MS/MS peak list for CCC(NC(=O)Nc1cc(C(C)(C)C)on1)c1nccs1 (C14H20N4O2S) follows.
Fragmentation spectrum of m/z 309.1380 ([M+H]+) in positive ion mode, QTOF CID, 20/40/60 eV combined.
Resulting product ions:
over 30%: 126.0377 [C6H8NS+], 143.0643 [C6H11N2S+], 167.0823 [C8H11N2O2+] | 5 to 30%: 98.0065 [C4H4NS+], 141.1028 [C7H13N2O+], 309.1392 [C14H21N4O2S+] | up to 5%: 86.0063 [C3H4NS+]
CCS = 175.4
